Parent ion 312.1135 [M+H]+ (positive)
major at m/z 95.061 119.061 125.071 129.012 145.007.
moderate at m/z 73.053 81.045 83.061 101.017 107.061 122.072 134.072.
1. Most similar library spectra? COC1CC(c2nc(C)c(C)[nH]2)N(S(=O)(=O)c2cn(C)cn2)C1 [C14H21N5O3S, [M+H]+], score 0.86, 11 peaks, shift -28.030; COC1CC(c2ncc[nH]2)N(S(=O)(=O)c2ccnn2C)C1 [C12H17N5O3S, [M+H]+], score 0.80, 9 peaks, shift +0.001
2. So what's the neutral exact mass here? 311.1052
3. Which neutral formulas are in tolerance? C12H17N5O3S (+3.3 ppm), C9H15F2N5O5 (+6.7 ppm), C16H19ClFNO2 (-8.4 ppm), C9H18F5N3OS (-9.2 ppm); 41 CHNOPSFCl formulas within 10 ppm
4. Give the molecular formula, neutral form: C12H17N5O3S
5. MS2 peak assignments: 145.007 C4H5N2O2S+; 129.012 C4H5N2OS+; 125.071 C6H9N2O+; 119.061 C7H7N2+; 95.061 C5H7N2+
6. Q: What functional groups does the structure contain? methoxy; sulfonamide; pyrrolidine; imidazole
7. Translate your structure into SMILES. COC1CC(c2ncc[nH]2)N(S(=O)(=O)c2cn(C)cn2)C1
8. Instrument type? Bruker timsTOF Pro 2
9. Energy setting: 40 eV
